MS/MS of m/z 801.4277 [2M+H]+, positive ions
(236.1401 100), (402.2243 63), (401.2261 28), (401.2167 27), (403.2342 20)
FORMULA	C21H28N4O4
FRAGMENTS	236.1401 C12H18N3O2+
SMILES	COc1ccc(NC(=O)CCN2CCC(OC)(c3nc(C4CC4)no3)CC2)cc1
INSTRUMENT	Bruker timsTOF Pro 2
COLLISION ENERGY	20/40/60 eV combined
CCS	277.9
